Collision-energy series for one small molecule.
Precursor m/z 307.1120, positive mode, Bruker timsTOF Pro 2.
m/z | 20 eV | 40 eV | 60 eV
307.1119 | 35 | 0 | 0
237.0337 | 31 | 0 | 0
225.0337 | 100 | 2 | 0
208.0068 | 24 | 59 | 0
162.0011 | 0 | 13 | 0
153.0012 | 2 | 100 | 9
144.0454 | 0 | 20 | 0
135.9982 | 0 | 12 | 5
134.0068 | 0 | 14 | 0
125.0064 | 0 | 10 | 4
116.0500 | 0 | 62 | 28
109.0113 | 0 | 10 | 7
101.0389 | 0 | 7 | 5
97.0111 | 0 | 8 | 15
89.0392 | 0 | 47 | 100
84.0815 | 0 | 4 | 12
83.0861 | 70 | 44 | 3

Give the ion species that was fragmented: [M+H]+. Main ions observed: 237.0337 C10H9N2O3S+, 225.0337 C9H9N2O3S+, 208.0068 C9H6NO3S+, 162.0011 C8H4NOS+, 153.0012 C7H5O2S+, 144.0454 C9H6NO+, 134.0068 C7H4NS+, 125.0064 C6H5OS+. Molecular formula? C15H18N2O3S. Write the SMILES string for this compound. n1ccc(-c2ccccc2S(=O)(=O)N2CCCC2(C)C)o1.
